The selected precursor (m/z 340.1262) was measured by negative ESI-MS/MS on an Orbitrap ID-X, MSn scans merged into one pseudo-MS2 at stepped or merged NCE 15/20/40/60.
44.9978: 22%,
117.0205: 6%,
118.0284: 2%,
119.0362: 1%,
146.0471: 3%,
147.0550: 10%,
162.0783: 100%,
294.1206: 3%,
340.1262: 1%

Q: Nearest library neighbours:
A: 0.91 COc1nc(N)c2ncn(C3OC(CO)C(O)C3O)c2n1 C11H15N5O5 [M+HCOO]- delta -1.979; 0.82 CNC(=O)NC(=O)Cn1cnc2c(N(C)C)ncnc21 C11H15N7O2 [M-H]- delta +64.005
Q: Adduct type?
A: [M+HCOO]-
Q: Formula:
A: C12H17N5O4
Q: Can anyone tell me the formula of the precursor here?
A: C13H18N5O6-
Q: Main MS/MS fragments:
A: 162.0783 C7H8N5-, 147.0550 C6H5N5-, 117.0205 C5HN4-
Q: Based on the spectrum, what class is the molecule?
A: Nucleosides, nucleotides, and analogues / Purine nucleosides
Q: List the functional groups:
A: alcohol; imidazole; pyrimidine
Q: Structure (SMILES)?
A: CN(C)c1ncnc2c1ncn2C1OC(CO)C(O)C1O
Q: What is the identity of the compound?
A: N6,N6-Dimethyladenosine
